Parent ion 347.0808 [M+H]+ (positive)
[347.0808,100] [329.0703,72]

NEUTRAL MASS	346.0736
CANDIDATE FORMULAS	C15H14N4O4S (-0.2 ppm), C10H12ClF5N6 (+0.9 ppm), C15H17ClF2N2OS (+4.9 ppm); 59 CHNOPSFCl formulas within 5 ppm
FORMULA	C15H14N4O4S
FRAGMENTS	329.0703 C15H13N4O3S+
RDBE	11
SMILES	Cn1c(=O)c2nc(Sc3ccccc3C(=O)O)n(C)c2n(C)c1=O
INSTRUMENT	Orbitrap ID-X
COLLISION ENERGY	NCE 15
